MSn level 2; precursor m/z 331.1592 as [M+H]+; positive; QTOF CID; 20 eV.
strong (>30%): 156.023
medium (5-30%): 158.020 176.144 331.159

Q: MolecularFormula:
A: C17H22N4OS
Q: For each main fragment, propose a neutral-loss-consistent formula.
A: 176.144 C12H18N+; 156.023 C5H6N3OS+
Q: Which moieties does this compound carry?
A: amide, thioether, benzene ring, piperidine
Q: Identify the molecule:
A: 1-(4-benzylpiperidin-1-yl)-2-[(4-methyl-4H-1,2,4-triazol-3-yl)sulfanyl]ethan-1-one
Q: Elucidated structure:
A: c1ccccc1CC1CCN(C(=O)CSc2nncn2C)CC1
